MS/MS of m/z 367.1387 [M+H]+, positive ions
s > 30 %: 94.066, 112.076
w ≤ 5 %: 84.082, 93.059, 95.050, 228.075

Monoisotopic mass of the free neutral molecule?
366.1304
Formula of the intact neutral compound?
C17H17F3N4O2
Top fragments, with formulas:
228.075 C10H9F3N3+, 112.076 C6H10NO+, 84.082 C5H10N+
Present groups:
amide; secondary amine; benzene ring; pyrrolidine; pyrazole; trifluoromethyl
Structure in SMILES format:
FC(F)(F)c1ccc(-n2cc(NC(=O)C3CC4OCCC4N3)cn2)cc1
Instrument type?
Bruker timsTOF Pro 2
CE:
40 eV
Collision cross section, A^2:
194.2
